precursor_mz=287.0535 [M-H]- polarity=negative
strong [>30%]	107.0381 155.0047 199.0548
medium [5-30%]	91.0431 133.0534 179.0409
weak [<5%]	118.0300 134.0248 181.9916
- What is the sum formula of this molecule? C11H16N2O3S2
- Determine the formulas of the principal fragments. 199.0548 C8H11N2O2S-; 179.0409 C9H9NOS-; 155.0047 C6H5NO2S-; 133.0534 C8H7NO-; 118.0300 C7H4NO-; 91.0431 C6H5N-
- Degree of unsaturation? 5
- SMILES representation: CSCC(=O)Nc1ccc(S(=O)(=O)N(C)C)cc1
- Instrument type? Bruker timsTOF Pro 2
- Collision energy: 40 eV
- Collision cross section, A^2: 166.8
